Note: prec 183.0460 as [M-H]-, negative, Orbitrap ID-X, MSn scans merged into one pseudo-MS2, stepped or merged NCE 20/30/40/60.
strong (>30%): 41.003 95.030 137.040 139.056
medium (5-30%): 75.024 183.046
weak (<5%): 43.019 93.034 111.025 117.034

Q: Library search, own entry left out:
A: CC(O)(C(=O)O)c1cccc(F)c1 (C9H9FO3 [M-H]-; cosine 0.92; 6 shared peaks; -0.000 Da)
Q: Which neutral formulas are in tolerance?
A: C7H11F3S (-0.4 ppm), C6H14Cl2N2 (-0.7 ppm), C9H9FO3 (-1.6 ppm), C4H10ClFN4O (+3.0 ppm), C12H8O2 (+4.6 ppm); 6 CHNOPSFCl formulas within 5 ppm
Q: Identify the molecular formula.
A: C9H9FO3
Q: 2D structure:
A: CC(O)(C(=O)O)c1ccc(F)cc1
